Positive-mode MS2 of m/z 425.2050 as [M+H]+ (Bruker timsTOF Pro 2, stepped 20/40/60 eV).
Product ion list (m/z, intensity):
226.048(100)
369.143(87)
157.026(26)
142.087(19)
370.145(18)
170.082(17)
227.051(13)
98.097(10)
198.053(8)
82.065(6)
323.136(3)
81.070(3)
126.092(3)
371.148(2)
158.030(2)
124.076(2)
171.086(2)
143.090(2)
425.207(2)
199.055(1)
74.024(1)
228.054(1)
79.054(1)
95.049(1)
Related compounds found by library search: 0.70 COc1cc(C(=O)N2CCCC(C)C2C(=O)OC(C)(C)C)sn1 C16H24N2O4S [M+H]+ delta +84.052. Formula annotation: C22H27F3N2O3. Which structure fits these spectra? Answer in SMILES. Cn1c(C(=O)N2CCC(C)(C(=O)OC(C)(C)C)CC2)cc2cc(C(F)(F)F)ccc21.
